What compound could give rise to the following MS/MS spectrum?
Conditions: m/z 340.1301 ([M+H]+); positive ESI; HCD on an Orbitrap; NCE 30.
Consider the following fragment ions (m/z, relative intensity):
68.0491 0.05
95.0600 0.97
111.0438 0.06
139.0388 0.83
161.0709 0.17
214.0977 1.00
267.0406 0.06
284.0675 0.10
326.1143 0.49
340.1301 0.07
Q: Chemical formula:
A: C18H17N3O4
Q: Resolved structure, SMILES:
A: COC(=O)c1ccc(Cn2nc(C3CC3)n(-c3ccccc3)c2=O)o1
